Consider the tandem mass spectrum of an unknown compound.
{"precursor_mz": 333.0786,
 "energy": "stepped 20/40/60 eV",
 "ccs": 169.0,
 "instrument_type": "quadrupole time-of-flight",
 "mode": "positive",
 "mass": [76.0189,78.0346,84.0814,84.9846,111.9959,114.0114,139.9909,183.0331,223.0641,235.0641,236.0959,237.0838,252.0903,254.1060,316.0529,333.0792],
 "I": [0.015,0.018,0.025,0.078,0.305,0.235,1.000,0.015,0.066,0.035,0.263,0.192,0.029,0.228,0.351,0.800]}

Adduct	[M+H]+
Precursor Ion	C12H18ClN4O3S+
Neutral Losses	H3N (ammonia) to 316.0529
Diagnostic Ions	84.0814 = tetrahydropyridinium (piperidine type)
Formula	C12H17ClN4O3S
Rdbe	6
Groups	amide, sulfonamide, pyridine, piperidine, aryl chloride
Name	N-{[1-(3-chloropyridine-4-carbonyl)piperidin-3-yl]methyl}aminosulfonamide
Smiles	NS(=O)(=O)NCC1CCCN(C(=O)c2ccncc2Cl)C1
